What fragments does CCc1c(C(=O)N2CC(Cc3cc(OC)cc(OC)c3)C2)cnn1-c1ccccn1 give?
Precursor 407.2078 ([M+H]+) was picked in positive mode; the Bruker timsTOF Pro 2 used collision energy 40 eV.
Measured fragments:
200.083 100 C11H10N3O+
172.088 9 C10H10N3+
145.077 6
155.061 4 C10H7N2+
173.078 4
CCS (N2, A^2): 194.2
